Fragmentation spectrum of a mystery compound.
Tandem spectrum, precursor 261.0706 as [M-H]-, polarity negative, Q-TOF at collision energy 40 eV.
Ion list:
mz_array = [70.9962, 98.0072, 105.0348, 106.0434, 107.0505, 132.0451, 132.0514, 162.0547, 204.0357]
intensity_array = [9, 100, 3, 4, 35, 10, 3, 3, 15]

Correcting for [M-H]-, the parent compound comes out at 261.0706 + 1.0073 = 262.0779 Da.
Mass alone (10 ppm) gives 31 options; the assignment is C13H14N2O2S, error +1.1 ppm, RDBE 8.
How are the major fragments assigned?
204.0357 C10H8N2OS-, loss of C3H5O
132.0451 C8H6NO-, loss of C5H7NOS
107.0505 C7H7O-, loss of C6H6N2OS
106.0434 C7H6O-, loss of C6H7N2OS
98.0072 C4H4NS-, loss of C9H9NO2
Identified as 2-hydroxy-5-methyl-N-[(4-methyl-1,3-thiazol-2-yl)methyl]benzamide (C13H14N2O2S); SMILES: c1(C)ccc(O)c(C(=O)NCc2nc(C)cs2)c1
